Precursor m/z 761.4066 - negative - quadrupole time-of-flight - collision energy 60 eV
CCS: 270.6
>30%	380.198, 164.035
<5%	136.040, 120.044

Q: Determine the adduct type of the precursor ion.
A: [2M-H]-
Q: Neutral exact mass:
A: 381.2052
Q: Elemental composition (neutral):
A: C22H27N3O3
Q: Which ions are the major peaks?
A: 380.198 C22H26N3O3-; 164.035 C8H6NO3-
Q: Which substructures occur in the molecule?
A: amide; tertiary amine; benzene ring; pyridine; pyrrolidine
Q: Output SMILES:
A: Cc1cc(O)cc(=O)n1CC(=O)N1CCC2(CCN(Cc3ccccc3)C2)C1
Q: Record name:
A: 1-(2-{7-benzyl-2,7-diazaspiro[4.4]nonan-2-yl}-2-oxoethyl)-4-hydroxy-6-methyl-1,2-dihydropyridin-2-one
